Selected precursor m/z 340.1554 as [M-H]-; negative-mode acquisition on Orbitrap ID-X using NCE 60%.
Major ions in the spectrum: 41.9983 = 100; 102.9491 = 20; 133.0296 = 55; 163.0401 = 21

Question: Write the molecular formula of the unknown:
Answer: C20H23NO4
Question: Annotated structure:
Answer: CCC(C(=O)NCCC(O)c1ccc2c(c1)OCO2)c1ccccc1
